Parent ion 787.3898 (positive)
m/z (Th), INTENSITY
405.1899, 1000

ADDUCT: [2M+Na]+
NEUTRAL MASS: 382.2005
FORMULA: C21H26N4O3
INSTRUMENT: Bruker timsTOF Pro 2
COLLISION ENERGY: 40 eV
CCS: 271.9
